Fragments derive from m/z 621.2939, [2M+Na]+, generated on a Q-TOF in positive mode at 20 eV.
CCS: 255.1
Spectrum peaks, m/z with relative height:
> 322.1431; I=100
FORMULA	C18H21NO3
